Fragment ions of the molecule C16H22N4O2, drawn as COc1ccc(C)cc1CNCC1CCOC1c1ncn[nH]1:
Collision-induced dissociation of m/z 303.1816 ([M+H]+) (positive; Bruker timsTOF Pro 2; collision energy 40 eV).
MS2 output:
105.070   100; 135.081   56; 79.054   12; 107.086   9; 103.055   8; 77.039   8; 91.054   2
